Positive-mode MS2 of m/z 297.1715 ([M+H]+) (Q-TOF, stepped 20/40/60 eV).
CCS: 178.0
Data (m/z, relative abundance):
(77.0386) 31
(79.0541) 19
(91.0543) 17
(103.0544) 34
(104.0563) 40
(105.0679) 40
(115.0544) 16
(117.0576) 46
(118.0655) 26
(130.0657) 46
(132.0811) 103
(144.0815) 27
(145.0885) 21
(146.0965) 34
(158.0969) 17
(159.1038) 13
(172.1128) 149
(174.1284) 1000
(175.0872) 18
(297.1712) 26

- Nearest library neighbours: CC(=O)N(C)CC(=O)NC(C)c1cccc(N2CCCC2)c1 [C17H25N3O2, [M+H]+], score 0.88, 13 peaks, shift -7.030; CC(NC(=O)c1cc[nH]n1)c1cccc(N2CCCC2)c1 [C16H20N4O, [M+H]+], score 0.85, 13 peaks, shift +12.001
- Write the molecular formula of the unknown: C17H20N4O
- Which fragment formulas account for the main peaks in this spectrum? 174.1284 C12H16N+; 172.1128 C12H14N+; 146.0965 C10H12N+; 132.0811 C9H10N+; 130.0657 C9H8N+; 117.0576 C8H7N+; 103.0544 C8H7+; 77.0386 C6H5+
- Which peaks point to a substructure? 77.0386 = phenyl
- Structure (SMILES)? CC(NC(=O)c1cnccn1)c1cccc(N2CCCC2)c1
